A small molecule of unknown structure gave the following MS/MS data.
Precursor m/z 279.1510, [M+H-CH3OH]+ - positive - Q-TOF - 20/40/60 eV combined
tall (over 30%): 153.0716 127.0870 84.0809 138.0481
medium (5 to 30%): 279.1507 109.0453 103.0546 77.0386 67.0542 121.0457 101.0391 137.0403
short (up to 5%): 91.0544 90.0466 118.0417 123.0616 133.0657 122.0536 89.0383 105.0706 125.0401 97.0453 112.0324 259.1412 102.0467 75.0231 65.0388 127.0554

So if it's [M+H-CH3OH]+, the molecule itself is 279.1510 + 31.0189 = 310.1699 Da.
Exam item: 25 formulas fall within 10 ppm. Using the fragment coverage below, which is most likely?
C16H23FN2O3 +2.2 ppm, 100%
C19H22N2O2 +5.8 ppm, 89%
C9H20F2N8O2 +7.1 ppm, 88%
m/z 109.0453 fits C16H23FN2O3 (as C7H6F+) and rules out C19H22N2O2.
We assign C16H23FN2O3, which fits the MS/MS peaks best (+2.2 ppm; RDBE = 6).
Here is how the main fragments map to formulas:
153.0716 C9H10FO+, loss of C6H10N2O
138.0481 C8H7FO+, loss of C7H13N2O
127.0870 C6H11N2O+, loss of C9H9FO
109.0453 C7H6F+, loss of C8H14N2O2; fluorobenzyl
103.0546 C8H7+, loss of C7H13FN2O2
84.0809 C5H10N+, loss of C10H10FNO2
77.0386 C6H5+, loss of C9H15FN2O2; phenyl
Bond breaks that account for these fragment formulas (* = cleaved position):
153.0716 *C(C)c1ccc(F)c(OC)c1
127.0870 *NC(=O)NCC1(*)CCC1
84.0809 *NCC1(*)CCC1
Best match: 1-[1-(4-fluoro-3-methoxyphenyl)ethyl]-3-[(1-methoxycyclobutyl)methyl]urea (C16H23FN2O3), SMILES c1cc(F)c(OC)cc1C(C)NC(=O)NCC1(OC)CCC1
